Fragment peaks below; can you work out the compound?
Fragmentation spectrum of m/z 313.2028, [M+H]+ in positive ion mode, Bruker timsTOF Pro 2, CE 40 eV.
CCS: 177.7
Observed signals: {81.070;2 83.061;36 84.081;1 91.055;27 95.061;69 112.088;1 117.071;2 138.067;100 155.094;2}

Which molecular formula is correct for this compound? C18H24N4O. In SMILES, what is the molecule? Cn1nccc1CNC(=O)NC1(Cc2ccccc2)CCCC1.
